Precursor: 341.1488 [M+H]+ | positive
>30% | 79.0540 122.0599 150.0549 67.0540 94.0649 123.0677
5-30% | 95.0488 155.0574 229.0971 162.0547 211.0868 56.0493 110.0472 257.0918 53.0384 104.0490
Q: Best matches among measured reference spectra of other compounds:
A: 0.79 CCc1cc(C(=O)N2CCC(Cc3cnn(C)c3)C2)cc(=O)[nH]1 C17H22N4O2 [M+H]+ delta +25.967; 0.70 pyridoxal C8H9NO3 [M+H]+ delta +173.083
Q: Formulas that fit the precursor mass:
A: C12H22F6N2S (+2.2 ppm), C19H20N2O4 (-2.3 ppm), C18H23F2O2P (+3.4 ppm), C12H25FN4O2S2 (+3.6 ppm), C12H26ClN4O3P (-4.6 ppm); 31 CHNOPSFCl formulas within 5 ppm
Q: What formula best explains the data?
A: C19H20N2O4
Q: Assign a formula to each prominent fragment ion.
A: 150.0549 C8H8NO2+, 122.0599 C7H8NO+, 67.0540 C5H7+
Q: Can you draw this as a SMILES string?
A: CCc1cc(C(=O)Nc2ccc3c(c2)OC2(CCCC2)O3)cc(=O)[nH]1
Q: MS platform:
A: Orbitrap ID-X
Q: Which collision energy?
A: NCE 60%
